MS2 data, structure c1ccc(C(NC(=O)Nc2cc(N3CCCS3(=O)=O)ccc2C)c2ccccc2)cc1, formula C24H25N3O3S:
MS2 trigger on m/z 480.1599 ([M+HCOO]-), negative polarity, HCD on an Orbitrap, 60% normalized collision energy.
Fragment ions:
over 30%:
63.962 161.108
5 to 30%:
44.998 64.970 102.034 133.076 225.069
up to 5%:
208.076
